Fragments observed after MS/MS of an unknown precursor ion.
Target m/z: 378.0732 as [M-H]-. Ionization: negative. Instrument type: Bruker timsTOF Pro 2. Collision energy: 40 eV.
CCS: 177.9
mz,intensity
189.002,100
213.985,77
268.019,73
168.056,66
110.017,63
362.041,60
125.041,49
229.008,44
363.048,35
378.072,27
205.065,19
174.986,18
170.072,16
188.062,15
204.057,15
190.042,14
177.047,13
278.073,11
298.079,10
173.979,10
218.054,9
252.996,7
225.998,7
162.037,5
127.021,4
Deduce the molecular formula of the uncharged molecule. C17H15F2N3O3S. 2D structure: COc1cc(S(=O)(=O)Nc2ccnn2Cc2ccccc2F)ccc1F.
